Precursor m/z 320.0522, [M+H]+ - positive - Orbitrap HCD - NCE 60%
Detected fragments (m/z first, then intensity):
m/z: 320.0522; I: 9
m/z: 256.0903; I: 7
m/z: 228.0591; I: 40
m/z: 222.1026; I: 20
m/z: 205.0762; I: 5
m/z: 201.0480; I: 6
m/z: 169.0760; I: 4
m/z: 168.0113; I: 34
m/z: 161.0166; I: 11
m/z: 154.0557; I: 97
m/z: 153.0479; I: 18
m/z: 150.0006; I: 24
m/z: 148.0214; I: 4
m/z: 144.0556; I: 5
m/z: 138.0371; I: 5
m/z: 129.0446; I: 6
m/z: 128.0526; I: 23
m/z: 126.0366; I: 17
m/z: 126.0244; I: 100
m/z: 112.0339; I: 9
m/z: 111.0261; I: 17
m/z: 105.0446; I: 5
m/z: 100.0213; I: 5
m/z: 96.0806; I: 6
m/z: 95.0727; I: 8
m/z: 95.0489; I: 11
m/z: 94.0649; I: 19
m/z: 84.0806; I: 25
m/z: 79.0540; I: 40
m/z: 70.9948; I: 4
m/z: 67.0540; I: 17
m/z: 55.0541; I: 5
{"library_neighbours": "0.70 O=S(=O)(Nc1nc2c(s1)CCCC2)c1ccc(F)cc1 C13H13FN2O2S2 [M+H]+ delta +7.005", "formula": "C14H13N3O2S2", "rdbe": "10", "groups": "sulfonamide, benzene ring, thiazole", "smiles": "O=S1(=O)N=C(Nc2nc3c(s2)CCCC3)c2ccccc21"}
